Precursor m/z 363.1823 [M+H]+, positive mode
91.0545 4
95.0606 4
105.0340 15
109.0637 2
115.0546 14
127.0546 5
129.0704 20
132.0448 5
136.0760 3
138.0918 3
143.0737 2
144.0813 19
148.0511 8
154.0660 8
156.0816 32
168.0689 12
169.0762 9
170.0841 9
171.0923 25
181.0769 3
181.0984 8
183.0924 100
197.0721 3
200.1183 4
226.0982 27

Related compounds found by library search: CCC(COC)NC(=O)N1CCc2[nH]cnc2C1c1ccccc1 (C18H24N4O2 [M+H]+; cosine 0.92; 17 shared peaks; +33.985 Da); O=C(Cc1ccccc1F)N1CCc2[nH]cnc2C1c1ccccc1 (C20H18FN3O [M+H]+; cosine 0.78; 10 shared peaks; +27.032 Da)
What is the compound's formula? C21H22N4O2
Top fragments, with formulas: 226.0982 C13H12N3O+, 183.0924 C12H11N2+, 156.0816 C11H10N+
Q: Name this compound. N-(4-ethoxyphenyl)-4-phenyl-1H,4H,5H,6H,7H-imidazo[4,5-c]pyridine-5-carboxamide
Elucidated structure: CCOc1ccc(NC(=O)N2CCc3[nH]cnc3C2c2ccccc2)cc1
Instrument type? Bruker timsTOF Pro 2
Collision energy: 40 eV
CCS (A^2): 198.5
